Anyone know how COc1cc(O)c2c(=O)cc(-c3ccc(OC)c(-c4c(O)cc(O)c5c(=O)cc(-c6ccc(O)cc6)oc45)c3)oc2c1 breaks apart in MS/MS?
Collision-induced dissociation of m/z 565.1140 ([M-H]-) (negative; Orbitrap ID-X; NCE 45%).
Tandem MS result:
> 30 % | 389.066,533.086
5–30 % | 151.004,374.042,388.058,401.030,415.045,517.055,518.063,519.070
